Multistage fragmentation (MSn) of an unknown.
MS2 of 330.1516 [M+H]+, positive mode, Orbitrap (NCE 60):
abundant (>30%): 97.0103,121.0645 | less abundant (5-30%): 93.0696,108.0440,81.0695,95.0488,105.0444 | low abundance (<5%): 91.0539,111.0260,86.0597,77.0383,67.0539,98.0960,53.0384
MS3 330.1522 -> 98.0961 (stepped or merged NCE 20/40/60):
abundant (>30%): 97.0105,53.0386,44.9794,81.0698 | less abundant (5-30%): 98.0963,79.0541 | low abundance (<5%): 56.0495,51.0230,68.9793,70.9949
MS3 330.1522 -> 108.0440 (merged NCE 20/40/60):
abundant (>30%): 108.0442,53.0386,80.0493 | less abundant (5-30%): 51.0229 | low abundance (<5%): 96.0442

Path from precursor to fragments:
C19H24NO2S+ -(C13H12O2S)-> C6H12N+
Formula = C19H23NO2S
Smiles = c1cccc(OC(C)C(=O)NCC2(c3ccsc3)CCCC2)c1
